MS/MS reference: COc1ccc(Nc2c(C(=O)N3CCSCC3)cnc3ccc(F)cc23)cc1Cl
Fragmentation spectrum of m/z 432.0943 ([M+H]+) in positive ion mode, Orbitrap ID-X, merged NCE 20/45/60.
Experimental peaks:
104.0524  6 "C4H10NS+" | 251.0617  6 | 265.0772  5 "C16H10FN2O+" | 279.0566  65 "C16H8FN2O2+" | 286.0307  57 | 293.0724  4 "C17H10FN2O2+" | 294.0802  55 | 298.0307  4 | 314.0255  17 | 329.0489  95 "C17H11ClFN2O2+" | 432.0941  100 "C21H20ClFN3O2S+"
